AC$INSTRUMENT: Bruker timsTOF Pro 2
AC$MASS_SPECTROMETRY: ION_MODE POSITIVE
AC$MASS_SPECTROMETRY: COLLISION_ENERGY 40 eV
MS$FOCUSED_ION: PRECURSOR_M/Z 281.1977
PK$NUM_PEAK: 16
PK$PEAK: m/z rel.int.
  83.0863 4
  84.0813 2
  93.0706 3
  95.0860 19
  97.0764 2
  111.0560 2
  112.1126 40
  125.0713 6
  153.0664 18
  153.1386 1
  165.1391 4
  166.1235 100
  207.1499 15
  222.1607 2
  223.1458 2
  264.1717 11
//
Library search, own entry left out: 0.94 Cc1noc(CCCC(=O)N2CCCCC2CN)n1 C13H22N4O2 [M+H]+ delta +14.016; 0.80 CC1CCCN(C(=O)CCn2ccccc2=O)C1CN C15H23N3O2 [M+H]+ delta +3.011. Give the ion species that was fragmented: [M+H]+. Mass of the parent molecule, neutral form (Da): 280.1899. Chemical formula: C14H24N4O2. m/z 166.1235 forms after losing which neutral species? C4H9N3O. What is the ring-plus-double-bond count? 5. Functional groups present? amide, primary amine, piperidine. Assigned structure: C(CC(=O)N1CCCC(C)C1CN)Cc1nc(C)no1.
